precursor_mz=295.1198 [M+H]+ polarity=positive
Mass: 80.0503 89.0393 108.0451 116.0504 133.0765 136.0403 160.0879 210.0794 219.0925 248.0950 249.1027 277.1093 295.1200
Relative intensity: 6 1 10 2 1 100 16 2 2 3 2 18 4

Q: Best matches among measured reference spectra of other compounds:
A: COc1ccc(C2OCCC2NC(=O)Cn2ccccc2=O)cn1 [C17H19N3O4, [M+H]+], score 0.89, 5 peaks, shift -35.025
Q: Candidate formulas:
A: C9H14N10S (+0.6 ppm), C16H14N4O2 (+2.9 ppm), C11H20FN2O4P (-6.6 ppm); 33 CHNOPSFCl formulas within 10 ppm
Q: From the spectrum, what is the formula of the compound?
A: C16H14N4O2
Q: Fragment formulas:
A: 277.1093 C16H13N4O+; 160.0879 C9H10N3+; 136.0403 C7H6NO2+; 108.0451 C6H6NO+; 80.0503 C5H6N+
Q: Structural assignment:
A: Cc1ccc(C(=O)Nc2ccc(-c3cc[nH]n3)cc2)c(=O)[nH]1
Q: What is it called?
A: 6-methyl-2-oxo-N-[4-(1H-pyrazol-3-yl)phenyl]-1,2-dihydropyridine-3-carboxamide
Q: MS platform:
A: Bruker timsTOF Pro 2
Q: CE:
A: stepped 20/40/60 eV
Q: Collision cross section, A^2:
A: 171.7
